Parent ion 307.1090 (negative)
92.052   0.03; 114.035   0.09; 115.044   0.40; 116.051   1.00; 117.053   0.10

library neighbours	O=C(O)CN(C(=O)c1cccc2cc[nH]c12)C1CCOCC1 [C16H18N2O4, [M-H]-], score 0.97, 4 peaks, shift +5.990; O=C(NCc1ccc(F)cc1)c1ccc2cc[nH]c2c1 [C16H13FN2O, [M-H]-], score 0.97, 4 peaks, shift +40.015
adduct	[M-H]-
neutral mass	308.1161
candidate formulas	C18H16N2O3 (+0.6 ppm), C16H21O4P (-4.8 ppm), C9H21N6O2PS (-7.0 ppm), C8H17ClF4N6 (+7.6 ppm); 45 CHNOPSFCl formulas within 10 ppm
formula	C18H16N2O3
precursor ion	C18H15N2O3-
smiles	O=C(O)CCc1ccc(NC(=O)c2ccc3cc[nH]c3c2)cc1
instrument	Bruker timsTOF Pro 2
collision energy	60 eV
ccs	168.4
